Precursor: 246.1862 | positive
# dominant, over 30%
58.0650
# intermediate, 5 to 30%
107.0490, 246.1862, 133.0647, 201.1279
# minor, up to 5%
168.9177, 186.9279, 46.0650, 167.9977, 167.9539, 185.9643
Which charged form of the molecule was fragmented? [M+H-H2O]+. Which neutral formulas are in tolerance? C13H26FNO3 (-0.7 ppm), C9H25N7S (+1.0 ppm), C16H25NO2 (+3.6 ppm). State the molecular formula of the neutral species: C16H25NO2. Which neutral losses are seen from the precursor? C2H7N (dimethylamine or ethylamine) to 201.1279. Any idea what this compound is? Desvenlafaxine. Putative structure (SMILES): CN(C)CC(c1ccc(O)cc1)C1(O)CCCCC1. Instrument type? Orbitrap ID-X. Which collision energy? NCE 20.
